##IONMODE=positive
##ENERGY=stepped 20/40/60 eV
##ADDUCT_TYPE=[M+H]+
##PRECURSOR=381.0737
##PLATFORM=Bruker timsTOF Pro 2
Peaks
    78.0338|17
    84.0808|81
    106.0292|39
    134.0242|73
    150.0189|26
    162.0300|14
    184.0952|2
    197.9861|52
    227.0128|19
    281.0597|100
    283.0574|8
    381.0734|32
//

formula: C14H15F3N2O5S
smiles: N1(S(=O)(=O)c2ccc3[nH]c(=O)oc3c2)CCCC(OCC(F)(F)F)C1
